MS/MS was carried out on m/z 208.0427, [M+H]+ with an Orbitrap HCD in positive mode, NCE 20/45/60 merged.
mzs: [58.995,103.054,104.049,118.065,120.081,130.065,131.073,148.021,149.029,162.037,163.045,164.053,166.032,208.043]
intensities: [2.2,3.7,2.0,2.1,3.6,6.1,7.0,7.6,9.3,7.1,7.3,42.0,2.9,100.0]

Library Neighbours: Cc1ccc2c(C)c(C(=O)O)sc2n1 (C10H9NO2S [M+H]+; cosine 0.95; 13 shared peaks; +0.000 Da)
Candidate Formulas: C10H9NO2S (+0.1 ppm), C8H3F2N5 (-1.1 ppm), C5H10ClN5S (+4.2 ppm); 4 CHNOPSFCl formulas within 5 ppm
Formula: C10H9NO2S
Fragments: 164.053 C9H10NS+; 149.029 C8H7NS+; 148.021 C8H6NS+
Rdbe: 7
Smiles: c1cnc2sc(C(=O)O)c(C)c2c1C
